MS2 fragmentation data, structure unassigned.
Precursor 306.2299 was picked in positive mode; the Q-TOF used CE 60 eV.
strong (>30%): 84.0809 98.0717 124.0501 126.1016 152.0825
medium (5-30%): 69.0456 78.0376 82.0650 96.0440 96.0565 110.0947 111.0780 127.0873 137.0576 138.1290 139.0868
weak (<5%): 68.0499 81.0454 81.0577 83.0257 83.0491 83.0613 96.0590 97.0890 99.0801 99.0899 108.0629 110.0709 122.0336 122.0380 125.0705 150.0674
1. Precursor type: [M+H]+
2. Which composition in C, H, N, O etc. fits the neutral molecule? C16H27N5O
3. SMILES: CCc1cc(NC(=O)NC2CCN(CC3CC3)CC2)n(C)n1
4. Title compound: 1-[1-(cyclopropylmethyl)piperidin-4-yl]-3-(3-ethyl-1-methyl-1H-pyrazol-5-yl)urea
